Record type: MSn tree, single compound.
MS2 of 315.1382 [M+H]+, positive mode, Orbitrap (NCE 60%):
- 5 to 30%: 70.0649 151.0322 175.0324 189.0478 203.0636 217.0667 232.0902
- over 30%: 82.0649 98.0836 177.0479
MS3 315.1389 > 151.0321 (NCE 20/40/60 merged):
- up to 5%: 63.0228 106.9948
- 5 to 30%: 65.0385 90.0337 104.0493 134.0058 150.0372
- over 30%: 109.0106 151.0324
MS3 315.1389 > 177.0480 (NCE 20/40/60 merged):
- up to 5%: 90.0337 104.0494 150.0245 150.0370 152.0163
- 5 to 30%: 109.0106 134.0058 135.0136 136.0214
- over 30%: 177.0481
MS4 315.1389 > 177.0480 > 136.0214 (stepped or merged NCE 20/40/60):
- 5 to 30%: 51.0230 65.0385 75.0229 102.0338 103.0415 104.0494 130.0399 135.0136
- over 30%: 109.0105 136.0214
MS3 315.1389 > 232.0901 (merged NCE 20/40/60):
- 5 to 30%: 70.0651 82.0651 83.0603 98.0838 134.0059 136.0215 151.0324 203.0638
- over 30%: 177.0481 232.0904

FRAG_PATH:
C15H19N6S+ -(C8H12N4)-> C7H7N2S+
C15H19N6S+ -(C6H10N4)-> C9H9N2S+ -(C2H3N)-> C7H6NS+
C15H19N6S+ -(C3H5N3)-> C12H14N3S+
formula: C15H18N6S
smiles: Cn1ncnc1CN1CCN(c2nsc3ccccc23)CC1
